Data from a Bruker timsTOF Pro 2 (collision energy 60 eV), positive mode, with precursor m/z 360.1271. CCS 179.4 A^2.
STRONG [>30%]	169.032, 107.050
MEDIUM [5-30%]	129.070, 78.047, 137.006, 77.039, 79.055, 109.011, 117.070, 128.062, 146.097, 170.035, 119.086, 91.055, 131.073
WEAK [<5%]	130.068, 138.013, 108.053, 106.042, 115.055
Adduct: [M+H]+
Formula: C19H21NO4S
Smiles: CS(=O)(=O)c1ccccc1CC(=O)N1CCc2ccccc2C1CO
